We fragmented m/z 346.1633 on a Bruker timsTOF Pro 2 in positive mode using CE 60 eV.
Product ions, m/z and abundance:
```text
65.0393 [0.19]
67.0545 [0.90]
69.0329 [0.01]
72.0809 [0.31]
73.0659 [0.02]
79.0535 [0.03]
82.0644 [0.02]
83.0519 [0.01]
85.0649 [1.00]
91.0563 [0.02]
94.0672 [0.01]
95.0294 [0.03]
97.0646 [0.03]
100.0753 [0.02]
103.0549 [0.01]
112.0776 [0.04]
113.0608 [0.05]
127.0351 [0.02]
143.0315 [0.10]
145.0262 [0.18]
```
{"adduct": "[M+H]+", "formula": "C17H22F3NO3", "smiles": "CCC(CNC(=O)C1CCOCC1)Oc1cccc(C(F)(F)F)c1"}
